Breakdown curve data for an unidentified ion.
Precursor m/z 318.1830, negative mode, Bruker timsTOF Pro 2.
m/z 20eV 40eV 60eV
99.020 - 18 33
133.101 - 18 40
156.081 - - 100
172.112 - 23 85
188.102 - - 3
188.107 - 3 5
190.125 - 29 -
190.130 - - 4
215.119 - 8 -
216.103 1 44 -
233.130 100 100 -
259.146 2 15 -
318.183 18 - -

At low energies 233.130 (C13H17N2O2-) dominates the spectrum; 156.081 (C11H10N-) does so at high energies.
{"adduct": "[M-H]-", "fragments": "259.146 C15H19N2O2-, 233.130 C13H17N2O2-, 216.103 C13H14NO2-, 190.125 C12H16NO-, 172.112 C12H14N-, 156.081 C11H10N-, 133.101 C10H13-, 99.020 C3H3N2O2-", "formula": "C17H25N3O3", "smiles": "CC(CC(N)=O)NC(=O)CNC(=O)c1ccc(C(C)(C)C)cc1"}
